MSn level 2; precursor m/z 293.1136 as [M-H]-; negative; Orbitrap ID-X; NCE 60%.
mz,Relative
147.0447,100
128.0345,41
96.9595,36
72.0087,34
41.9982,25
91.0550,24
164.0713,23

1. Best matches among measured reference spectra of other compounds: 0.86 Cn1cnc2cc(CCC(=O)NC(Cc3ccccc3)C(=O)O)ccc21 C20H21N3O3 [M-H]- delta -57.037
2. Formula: C14H18N2O5
3. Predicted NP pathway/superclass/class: Amino acids and Peptides / Small peptides
4. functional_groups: carboxylic acid, amide, primary amine, benzene ring
5. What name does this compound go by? H-gamma-glu-phe-oh
6. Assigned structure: NC(CCC(=O)NC(Cc1ccccc1)C(=O)O)C(=O)O
7. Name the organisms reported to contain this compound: Allium sativum, Allium cepa
